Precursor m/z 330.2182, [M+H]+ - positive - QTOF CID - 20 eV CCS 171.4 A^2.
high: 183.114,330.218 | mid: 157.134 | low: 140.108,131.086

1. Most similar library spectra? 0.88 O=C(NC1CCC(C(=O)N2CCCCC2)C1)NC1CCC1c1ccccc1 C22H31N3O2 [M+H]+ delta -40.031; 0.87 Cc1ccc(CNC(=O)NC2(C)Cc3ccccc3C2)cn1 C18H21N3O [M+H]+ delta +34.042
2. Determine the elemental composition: C19H27N3O2
3. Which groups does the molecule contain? tertiary amine, urea, benzene ring, morpholine, pyrrolidine
4. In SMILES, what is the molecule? O=C(NCC1CN2CCCC2CO1)NCC1CC1c1ccccc1
5. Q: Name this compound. 1-({hexahydro-1H-pyrrolo[2,1-c][1,4]oxazin-3-yl}methyl)-3-[(2-phenylcyclopropyl)methyl]urea
